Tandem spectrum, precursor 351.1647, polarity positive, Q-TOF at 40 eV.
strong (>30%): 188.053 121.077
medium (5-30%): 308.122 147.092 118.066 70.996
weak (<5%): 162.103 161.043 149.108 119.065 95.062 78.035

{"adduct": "[M+H]+", "formula": "C20H22N4S", "groups": "tertiary amine; benzene ring; pyridine; piperazine; thiazole", "smiles": "Cc1ccc(-c2nc(CN3CCN(c4ccccn4)CC3)cs2)cc1"}
